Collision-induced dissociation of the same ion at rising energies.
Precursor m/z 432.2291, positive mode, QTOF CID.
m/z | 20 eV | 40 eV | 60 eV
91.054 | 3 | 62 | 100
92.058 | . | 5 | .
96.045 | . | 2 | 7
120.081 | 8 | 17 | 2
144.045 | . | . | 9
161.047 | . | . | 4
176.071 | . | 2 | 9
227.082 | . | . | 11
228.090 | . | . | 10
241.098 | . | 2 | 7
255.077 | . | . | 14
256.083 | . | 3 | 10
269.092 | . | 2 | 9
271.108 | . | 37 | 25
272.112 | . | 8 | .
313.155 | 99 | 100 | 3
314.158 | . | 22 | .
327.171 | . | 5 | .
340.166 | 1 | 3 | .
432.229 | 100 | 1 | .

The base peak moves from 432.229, C26H30N3O3+, at the lowest energy to 91.054, C7H7+, at the highest.
adduct	[M+H]+
fragments	313.155 C18H21N2O3+; 271.108 C15H15N2O3+; 255.077 C14H11N2O3+; 227.082 C13H11N2O2+; 120.081 C8H10N+; 91.054 C7H7+
formula	C26H29N3O3
smiles	CCCOc1ccc(C=Cc2nc3c(c(=O)[nH]2)CN(Cc2ccccc2)CC3)cc1OC
